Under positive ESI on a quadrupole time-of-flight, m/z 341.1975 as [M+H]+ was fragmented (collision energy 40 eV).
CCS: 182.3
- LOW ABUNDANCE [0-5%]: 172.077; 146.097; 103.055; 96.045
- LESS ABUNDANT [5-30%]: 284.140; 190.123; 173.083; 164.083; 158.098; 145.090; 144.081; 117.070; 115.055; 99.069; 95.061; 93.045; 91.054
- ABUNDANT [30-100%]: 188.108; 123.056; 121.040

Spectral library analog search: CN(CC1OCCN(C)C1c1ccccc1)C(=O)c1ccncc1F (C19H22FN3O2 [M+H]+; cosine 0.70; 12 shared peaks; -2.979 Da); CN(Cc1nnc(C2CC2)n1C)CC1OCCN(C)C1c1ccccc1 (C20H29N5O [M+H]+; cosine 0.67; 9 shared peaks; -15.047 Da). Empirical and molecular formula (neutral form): C19H24N4O2. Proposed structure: Cc1nnccc1C(=O)N(C)CC1OCCN(C)C1c1ccccc1.
